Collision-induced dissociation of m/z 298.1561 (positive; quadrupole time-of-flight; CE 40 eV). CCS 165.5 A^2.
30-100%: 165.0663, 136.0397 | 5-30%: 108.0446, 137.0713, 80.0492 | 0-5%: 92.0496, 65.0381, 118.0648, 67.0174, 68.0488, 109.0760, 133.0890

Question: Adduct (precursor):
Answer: [M+H]+
Question: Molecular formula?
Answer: C17H19N3O2
Question: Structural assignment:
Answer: Cc1nn(C)c(=O)c(C(=O)N2CC(C)c3ccccc32)c1C
